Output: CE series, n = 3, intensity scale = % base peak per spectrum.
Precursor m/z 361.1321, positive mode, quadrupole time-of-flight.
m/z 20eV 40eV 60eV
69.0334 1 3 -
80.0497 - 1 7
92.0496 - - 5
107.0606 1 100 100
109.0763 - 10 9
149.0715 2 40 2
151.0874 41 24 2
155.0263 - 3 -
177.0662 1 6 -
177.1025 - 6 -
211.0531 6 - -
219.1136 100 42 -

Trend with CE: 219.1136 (C12H15N2O2+) dominant early, 107.0606 (C6H7N2+) dominant late.
How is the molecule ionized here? [M+H]+. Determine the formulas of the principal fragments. 219.1136 C12H15N2O2+, 151.0874 C8H11N2O+, 149.0715 C8H9N2O+, 107.0606 C6H7N2+. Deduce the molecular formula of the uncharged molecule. C19H21ClN2O3. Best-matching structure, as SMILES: C(COc1ccc(Cl)cc1C)CC(=O)Nc1ccc(NC(C)=O)cc1.
